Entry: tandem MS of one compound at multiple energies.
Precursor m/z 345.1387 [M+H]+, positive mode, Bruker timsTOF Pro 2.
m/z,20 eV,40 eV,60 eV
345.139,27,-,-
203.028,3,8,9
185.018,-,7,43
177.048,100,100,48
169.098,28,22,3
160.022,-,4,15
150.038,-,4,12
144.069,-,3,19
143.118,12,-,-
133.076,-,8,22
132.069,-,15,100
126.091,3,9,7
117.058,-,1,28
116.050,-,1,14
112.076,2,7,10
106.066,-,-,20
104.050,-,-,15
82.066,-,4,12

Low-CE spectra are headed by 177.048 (C9H9N2S+); high-CE spectra are headed by 132.069 (C8H8N2+).
1. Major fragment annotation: 185.018 C10H5N2S+, 177.048 C9H9N2S+, 169.098 C8H13N2O2+, 160.022 C9H6NS+, 143.118 C7H15N2O+, 133.076 C8H9N2+, 132.069 C8H8N2+, 106.066 C7H8N+
2. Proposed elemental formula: C17H20N4O2S
3. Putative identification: 3-[2-(1-methyl-5-oxopyrrolidin-3-yl)ethyl]-1-(3-phenyl-1,2-thiazol-4-yl)urea
4. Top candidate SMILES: CN1CC(CCNC(=O)Nc2csnc2-c2ccccc2)CC1=O
